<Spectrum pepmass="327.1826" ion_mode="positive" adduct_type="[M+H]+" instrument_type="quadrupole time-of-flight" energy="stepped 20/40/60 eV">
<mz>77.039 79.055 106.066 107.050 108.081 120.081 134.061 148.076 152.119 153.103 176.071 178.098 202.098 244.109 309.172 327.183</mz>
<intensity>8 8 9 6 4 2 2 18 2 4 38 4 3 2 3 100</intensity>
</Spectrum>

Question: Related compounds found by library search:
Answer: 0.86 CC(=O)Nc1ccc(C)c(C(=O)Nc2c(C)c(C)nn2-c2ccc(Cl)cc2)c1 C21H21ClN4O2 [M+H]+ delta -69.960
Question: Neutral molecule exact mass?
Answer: 326.1743
Question: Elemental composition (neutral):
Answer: C18H22N4O2
Question: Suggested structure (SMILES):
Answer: CC(=O)Nc1cc(C(=O)Nc2cnc(CC(C)C)nc2)ccc1C
